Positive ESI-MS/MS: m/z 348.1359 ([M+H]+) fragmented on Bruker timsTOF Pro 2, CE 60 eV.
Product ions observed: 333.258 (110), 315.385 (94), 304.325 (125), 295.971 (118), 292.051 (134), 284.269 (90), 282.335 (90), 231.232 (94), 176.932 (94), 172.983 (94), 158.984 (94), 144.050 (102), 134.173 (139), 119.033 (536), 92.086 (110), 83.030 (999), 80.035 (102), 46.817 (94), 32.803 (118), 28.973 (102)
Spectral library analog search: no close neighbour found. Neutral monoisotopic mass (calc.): 347.1281. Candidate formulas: C17H18FN3O4 (+1.4 ppm), C10H15F6N7 (-2.0 ppm), C12H22ClN7OS (-2.5 ppm); 74 CHNOPSFCl formulas within 10 ppm. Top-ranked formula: C17H18FN3O4. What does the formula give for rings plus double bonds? 10. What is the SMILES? Cc1c(C(=O)N2CCOC(CC(=O)O)C2)cnn1-c1ccccc1F. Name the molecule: 2-{4-[1-(2-fluorophenyl)-5-methyl-1H-pyrazole-4-carbonyl]morpholin-2-yl}acetic acid.
